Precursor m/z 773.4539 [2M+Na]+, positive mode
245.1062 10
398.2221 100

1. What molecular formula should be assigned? C21H30FN3O2
2. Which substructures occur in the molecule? amide, urea, benzene ring, piperidine, aryl fluoride
3. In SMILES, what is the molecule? CC1CCC(CNC(=O)N2CCC(C(=O)Nc3cccc(F)c3)CC2)CC1
4. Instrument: Bruker timsTOF Pro 2
5. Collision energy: 60 eV
6. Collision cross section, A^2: 270.6
